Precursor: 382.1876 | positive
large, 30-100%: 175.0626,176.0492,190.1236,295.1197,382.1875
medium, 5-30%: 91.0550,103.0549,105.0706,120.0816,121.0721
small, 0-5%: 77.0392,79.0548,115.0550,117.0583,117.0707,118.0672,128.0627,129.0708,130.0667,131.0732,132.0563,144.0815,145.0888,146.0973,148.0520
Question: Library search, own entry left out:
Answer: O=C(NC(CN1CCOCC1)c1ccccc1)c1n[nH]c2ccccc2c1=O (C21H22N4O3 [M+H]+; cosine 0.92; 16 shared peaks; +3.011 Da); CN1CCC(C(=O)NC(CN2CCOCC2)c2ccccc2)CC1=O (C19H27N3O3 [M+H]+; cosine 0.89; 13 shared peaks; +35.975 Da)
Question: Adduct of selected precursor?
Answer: [M+H]+
Question: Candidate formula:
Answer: C20H23N5O3
Question: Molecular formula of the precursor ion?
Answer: C20H24N5O3+
Question: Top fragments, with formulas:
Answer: 295.1197 C16H15N4O2+, 190.1236 C12H16NO+, 175.0626 C8H7N4O+
Question: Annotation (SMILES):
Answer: C(=O)(NC(CN1CCOCC1)c1ccccc1)c1cnc2c(cnn2C)c1O
Question: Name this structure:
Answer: 4-hydroxy-1-methyl-N-[2-(morpholin-4-yl)-1-phenylethyl]-1H-pyrazolo[3,4-b]pyridine-5-carboxamide
Question: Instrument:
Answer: Bruker timsTOF Pro 2
Question: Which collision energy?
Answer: stepped 20/40/60 eV
Question: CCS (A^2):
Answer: 196.0
